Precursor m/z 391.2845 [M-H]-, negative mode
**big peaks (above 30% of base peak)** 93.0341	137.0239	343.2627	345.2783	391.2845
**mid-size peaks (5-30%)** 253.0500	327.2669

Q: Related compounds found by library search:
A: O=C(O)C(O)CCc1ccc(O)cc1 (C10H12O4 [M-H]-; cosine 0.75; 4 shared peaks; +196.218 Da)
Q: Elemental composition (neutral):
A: C24H40O4
Q: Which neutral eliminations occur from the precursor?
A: CH2O2 (formic acid (or H2O + CO)) to 345.2783
Q: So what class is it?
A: Lipids and lipid-like molecules > Steroids and steroid derivatives > Bile acids, alcohols and derivatives
Q: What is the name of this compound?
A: Deoxycholic acid
Q: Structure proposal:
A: CC(CCC(=O)O)C1CCC2C3CCC4CC(O)CCC4(C)C3CC(O)C12C
Q: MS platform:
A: Orbitrap ID-X
Q: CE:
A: NCE 60%
